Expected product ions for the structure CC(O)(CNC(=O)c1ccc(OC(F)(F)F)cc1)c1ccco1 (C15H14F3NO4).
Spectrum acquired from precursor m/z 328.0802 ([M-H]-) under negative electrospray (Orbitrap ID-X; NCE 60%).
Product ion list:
41.9980 9% = CNO-
67.0183 9% = C4H3O-
70.0292 35% = C3H4NO-
84.9900 100% = CF3O-
98.0241 32% = C4H4NO2-
260.0526 4%
